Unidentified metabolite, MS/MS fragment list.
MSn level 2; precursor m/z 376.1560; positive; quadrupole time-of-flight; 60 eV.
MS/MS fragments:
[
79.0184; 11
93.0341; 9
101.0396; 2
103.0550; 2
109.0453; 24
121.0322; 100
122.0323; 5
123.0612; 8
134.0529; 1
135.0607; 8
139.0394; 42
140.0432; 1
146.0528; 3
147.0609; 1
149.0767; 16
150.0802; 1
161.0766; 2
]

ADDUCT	[M+H]+
FORMULA	C20H22FNO5
GROUPS	carboxylic acid, amide, benzene ring, furan, aryl fluoride
SMILES	C1COCCC1(C(=O)N(C)Cc1cc(C(=O)O)c(C)o1)c1ccc(F)cc1
